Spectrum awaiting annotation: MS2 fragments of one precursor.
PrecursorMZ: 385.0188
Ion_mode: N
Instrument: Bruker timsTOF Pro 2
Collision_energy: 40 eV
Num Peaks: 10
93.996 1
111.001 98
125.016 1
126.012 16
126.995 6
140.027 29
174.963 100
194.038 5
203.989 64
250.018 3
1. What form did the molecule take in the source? [M-H]-
2. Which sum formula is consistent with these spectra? C16H16Cl2N2O3S
3. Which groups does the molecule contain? amide, sulfonamide, benzene ring, aryl chloride
4. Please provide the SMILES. CN(CC(=O)NCc1ccc(Cl)cc1)S(=O)(=O)c1ccc(Cl)cc1
